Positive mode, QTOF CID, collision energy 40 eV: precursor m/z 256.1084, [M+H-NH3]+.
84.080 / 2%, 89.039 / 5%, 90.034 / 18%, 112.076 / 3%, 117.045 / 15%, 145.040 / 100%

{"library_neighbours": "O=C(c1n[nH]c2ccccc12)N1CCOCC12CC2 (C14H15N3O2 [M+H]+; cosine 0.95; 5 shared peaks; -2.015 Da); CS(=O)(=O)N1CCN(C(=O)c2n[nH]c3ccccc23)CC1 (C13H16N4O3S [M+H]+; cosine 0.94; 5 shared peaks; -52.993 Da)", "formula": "C14H16N4O2", "smiles": "c1cccc2[nH]nc(C(=O)N3CCCC(C(N)=O)C3)c12"}
